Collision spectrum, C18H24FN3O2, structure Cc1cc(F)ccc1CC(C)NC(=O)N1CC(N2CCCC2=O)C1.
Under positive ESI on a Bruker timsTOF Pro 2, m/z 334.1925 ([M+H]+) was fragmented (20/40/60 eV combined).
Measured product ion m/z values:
peakList <- data.frame(MZ = c(334.193, 184.109, 167.082, 151.092, 142.096, 141.103, 124.076, 123.061, 112.076, 98.060, 96.081, 86.061),
  rel = c(1.000, 0.080, 0.171, 0.109, 0.053, 0.474, 0.379, 0.509, 0.102, 0.066, 0.078, 0.102),
  label = c("C18H25FN3O2+", "C8H14N3O2+", "C8H11N2O2+", "C10H12F+", "C6H12N3O+", "C7H13N2O+", NA, "C8H8F+", "C6H10NO+", "C5H8NO+", "C6H10N+", "C4H8NO+"))
Ion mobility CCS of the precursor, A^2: 175.2
